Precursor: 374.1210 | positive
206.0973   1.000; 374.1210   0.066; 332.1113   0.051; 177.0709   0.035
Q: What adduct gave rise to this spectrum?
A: [M+H]+
Q: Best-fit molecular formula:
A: C20H20FNO3S
Q: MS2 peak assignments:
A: 332.1113 C18H19FNO2S+, 206.0973 C12H13FNO+, 177.0709 C11H10FO+
Q: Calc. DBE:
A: 11
Q: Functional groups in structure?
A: ester; ketone; tertiary amine; benzene ring; thiophene; aryl fluoride
Q: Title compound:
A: Prasugrel
Q: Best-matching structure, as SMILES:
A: CC(=O)Oc1cc2c(s1)CCN(C(C(=O)C1CC1)c1ccccc1F)C2
Q: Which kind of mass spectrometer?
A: Orbitrap ID-X
Q: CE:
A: 20% (normalized)
